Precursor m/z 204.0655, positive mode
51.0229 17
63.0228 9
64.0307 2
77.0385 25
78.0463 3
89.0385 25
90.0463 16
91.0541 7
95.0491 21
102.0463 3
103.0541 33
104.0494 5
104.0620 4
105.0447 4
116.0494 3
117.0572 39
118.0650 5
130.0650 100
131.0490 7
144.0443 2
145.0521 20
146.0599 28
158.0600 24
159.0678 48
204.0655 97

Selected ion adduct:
[M+H]+
Q: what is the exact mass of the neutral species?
203.0582
Which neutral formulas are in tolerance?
C11H9NO3 (-0.1 ppm), C9H11F2NS (+1.0 ppm), C6H10ClN5O (+4.1 ppm), C6H12F3NOS (-4.7 ppm), C5H10N5O2P (+5.0 ppm)
What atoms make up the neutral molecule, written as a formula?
C11H9NO3
Determine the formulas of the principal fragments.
159.0678 C10H9NO+, 130.0650 C9H8N+, 117.0572 C8H7N+
Any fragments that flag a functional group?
77.0385 = phenyl
Chemical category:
Quinolines and derivatives
Present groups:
carboxylic acid, benzene ring, pyridine
Give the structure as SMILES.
O=C(O)Cn1ccc(=O)c2ccccc21
Instrument:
Orbitrap ID-X, MSn scans merged into one pseudo-MS2
CE:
NCE 20/40/45/60 merged
